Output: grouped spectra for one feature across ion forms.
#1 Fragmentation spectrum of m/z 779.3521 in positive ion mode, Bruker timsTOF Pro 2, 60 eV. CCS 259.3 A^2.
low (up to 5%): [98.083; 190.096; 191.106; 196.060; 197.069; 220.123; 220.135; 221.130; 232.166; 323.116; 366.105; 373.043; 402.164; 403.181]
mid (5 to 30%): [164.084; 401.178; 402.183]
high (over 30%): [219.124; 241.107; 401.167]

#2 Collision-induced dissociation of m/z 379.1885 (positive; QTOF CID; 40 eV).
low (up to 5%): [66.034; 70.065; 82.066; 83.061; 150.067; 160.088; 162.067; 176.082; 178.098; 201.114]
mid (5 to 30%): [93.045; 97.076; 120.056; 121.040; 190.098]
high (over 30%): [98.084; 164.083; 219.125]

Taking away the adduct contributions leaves 378.1814 from 779.3521 as [2M+Na]+, 378.1812 from 379.1885 as [M+H]+.
formula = C20H22N6O2
fragments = from the [M+H]+ precursor, 219.125 C11H15N4O+, 190.098 C10H12N3O+, 164.083 C8H10N3O+, 98.084 C5H10N2+, 93.045 C5H5N2+
smiles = Cc1ccc(-c2noc(CN3CCN(C(=O)c4cnc(C)cn4)CC3)n2)cc1
